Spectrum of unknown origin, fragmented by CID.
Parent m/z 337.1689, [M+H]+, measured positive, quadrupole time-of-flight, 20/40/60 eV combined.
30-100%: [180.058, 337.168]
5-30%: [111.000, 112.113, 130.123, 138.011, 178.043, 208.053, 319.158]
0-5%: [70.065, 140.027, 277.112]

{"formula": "C18H25ClN2O2", "smiles": "CC(O)CC1CCCN1C(=O)C1CCN(c2ccccc2Cl)C1"}
